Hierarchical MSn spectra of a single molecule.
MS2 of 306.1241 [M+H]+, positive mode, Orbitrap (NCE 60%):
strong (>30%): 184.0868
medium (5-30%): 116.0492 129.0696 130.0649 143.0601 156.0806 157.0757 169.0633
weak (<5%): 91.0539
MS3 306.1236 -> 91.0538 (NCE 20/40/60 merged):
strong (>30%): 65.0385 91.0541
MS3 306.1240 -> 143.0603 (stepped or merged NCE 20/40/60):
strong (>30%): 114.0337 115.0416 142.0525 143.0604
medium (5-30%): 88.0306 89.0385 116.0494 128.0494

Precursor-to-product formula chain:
C18H16N3O2+ -(C11H9N3O2)-> C7H7+
C18H16N3O2+ -(C9H9NO2)-> C9H7N2+
1. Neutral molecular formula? C18H15N3O2
2. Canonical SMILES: n1c(C)cc2n1C(c1ccc3c(c1)OCO3)Nc1ccccc1-2
